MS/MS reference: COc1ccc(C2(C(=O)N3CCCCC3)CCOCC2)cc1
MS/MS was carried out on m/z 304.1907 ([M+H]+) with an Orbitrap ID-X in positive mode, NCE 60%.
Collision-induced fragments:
(83.049,68),(91.054,151),(105.070,84),(121.065,608),(133.065,1000),(135.080,648),(147.080,564),(158.072,160),(161.096,333),(163.075,172),(173.096,100),(191.106,74)
